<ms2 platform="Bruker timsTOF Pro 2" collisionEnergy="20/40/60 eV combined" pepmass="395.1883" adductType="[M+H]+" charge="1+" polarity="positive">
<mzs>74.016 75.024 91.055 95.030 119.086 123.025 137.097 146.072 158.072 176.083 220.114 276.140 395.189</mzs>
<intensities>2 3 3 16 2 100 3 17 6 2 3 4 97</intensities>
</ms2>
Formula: C22H23FN4O2
Precursor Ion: C22H24FN4O2+
Fragments: 276.140 C16H19FNO2+, 123.025 C7H4FO+, 95.030 C6H4F+
Groups: amide, nitrile, benzene ring, pyridine, piperidine, aryl fluoride
Smiles: N#Cc1cccnc1NC1CCOC1C1CCN(C(=O)c2ccccc2F)CC1
